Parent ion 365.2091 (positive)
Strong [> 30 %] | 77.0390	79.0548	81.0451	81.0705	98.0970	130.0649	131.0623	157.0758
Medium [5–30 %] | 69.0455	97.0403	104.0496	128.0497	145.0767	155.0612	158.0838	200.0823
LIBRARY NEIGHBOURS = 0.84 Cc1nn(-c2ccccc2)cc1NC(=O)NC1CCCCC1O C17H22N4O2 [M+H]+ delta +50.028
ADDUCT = [M+H]+
CANDIDATE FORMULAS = C20H24N6O (+1.8 ppm), C9H27ClF2N10O (-2.1 ppm), C19H34ClFOS (+4.2 ppm); 43 CHNOPSFCl formulas within 10 ppm
FORMULA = C20H24N6O
DIAGNOSTIC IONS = 77.0390 = phenyl
SMILES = Cc1nn(-c2ccccc2)cc1NC(=O)N1CCC(Cn2cccn2)CC1
INSTRUMENT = Bruker timsTOF Pro 2
COLLISION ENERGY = 60 eV
CCS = 194.1
